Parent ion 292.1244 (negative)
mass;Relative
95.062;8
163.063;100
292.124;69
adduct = [M-H]-
neutral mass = 293.1310
candidate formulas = C10H20FN5O2S (-1.7 ppm), C13H25ClNO2P (+1.8 ppm), C13H19N5OS (+2.2 ppm), C9H19N5O6 (-6.3 ppm); 22 CHNOPSFCl formulas within 10 ppm
formula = C13H19N5OS
smiles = CCC(CC)c1nnc(NC(=O)c2cc(C)nn2C)s1
name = 1,3-dimethyl-N-[5-(pentan-3-yl)-1,3,4-thiadiazol-2-yl]-1H-pyrazole-5-carboxamide
instrument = Bruker timsTOF Pro 2
collision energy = 20/40/60 eV combined
ccs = 176.5
